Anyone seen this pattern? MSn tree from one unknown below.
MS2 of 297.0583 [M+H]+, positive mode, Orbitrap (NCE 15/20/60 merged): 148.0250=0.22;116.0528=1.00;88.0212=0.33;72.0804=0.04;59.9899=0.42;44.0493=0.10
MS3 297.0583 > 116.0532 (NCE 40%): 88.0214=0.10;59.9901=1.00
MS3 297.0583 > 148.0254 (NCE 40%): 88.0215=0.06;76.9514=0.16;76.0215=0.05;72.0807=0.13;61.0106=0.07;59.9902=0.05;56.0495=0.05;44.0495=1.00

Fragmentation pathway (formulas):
C10H21N2S4+ -(C5H11NS3)-> C5H10NS+
C10H21N2S4+ -(C5H11NS2)-> C5H10NS2+
What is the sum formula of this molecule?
C10H20N2S4
Write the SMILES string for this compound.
S=C(SSC(=S)N(CC)CC)N(CC)CC
Putative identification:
disulfiram
